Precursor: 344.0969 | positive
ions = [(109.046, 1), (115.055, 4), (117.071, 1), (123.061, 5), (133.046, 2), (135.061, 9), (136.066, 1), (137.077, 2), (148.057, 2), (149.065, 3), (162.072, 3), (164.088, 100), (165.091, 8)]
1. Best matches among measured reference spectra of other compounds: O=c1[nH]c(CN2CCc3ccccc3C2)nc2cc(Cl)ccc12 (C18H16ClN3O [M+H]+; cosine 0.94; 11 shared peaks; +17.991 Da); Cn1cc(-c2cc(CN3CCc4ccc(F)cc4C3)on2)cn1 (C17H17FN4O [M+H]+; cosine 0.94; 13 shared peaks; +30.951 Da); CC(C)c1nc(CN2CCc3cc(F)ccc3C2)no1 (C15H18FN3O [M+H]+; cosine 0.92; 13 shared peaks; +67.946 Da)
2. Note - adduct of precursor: [M+H]+
3. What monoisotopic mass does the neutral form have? 343.0888
4. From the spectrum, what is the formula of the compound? C18H15ClFN3O
5. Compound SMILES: n1oc(CN2CCc3ccc(F)cc3C2)nc1-c1cccc(Cl)c1
6. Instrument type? Bruker timsTOF Pro 2
7. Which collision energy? stepped 20/40/60 eV
8. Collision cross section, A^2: 185.5
